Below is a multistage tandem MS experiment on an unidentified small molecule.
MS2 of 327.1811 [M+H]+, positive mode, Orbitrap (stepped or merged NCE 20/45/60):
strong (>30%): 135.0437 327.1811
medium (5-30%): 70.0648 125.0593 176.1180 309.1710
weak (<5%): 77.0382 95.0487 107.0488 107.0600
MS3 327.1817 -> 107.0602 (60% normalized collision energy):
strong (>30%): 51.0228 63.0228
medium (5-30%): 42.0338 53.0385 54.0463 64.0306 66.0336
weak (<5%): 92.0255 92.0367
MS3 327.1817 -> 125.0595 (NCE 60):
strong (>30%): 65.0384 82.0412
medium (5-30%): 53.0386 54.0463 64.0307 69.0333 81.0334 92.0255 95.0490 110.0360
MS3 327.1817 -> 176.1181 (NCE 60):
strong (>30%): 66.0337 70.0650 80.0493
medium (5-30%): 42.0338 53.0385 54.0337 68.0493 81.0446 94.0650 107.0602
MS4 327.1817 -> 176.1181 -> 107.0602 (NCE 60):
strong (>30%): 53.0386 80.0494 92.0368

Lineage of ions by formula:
C18H23N4O2+ -(C12H16N2O2)-> C6H7N2+
C18H23N4O2+ -(C8H9NO2)-> C10H14N3+ -(C4H7N)-> C6H7N2+
formula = C18H22N4O2
smiles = COc1cccc(C(=O)NCc2nc(C)cc(N3CCCC3)n2)c1
